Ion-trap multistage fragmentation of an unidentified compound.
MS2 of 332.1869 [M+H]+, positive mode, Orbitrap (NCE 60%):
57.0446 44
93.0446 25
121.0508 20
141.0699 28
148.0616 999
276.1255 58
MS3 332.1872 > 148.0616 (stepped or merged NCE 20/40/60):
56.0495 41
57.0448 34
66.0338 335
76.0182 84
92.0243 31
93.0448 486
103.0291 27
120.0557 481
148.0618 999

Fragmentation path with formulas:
C20H22N5+ -(C14H16)-> C6H6N5+
Molecular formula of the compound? C20H21N5. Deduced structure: c1ccc2c(Cc3nn(C(C)(C)C)c4ncnc(N)c34)cccc2c1.
